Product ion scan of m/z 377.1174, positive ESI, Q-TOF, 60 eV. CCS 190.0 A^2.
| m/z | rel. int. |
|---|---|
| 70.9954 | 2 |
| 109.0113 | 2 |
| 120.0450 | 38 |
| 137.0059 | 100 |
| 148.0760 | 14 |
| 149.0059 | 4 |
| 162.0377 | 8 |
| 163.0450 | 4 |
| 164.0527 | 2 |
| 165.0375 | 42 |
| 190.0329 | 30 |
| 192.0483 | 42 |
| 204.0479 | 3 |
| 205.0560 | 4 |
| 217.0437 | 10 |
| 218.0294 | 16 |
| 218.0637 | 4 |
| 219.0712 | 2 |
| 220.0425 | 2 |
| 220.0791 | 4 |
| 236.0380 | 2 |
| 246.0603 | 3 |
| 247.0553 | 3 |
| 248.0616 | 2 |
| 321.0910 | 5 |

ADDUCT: [M+H]+
FORMULA: C18H20N2O5S
GROUPS: carboxylic acid; amide; benzene ring; morpholine; thiazole
SMILES: CCOc1ccc(-c2nc(C)c(C(=O)N3CCOC(C(=O)O)C3)s2)cc1
NAME: 4-[2-(4-ethoxyphenyl)-4-methyl-1,3-thiazole-5-carbonyl]morpholine-2-carboxylic acid
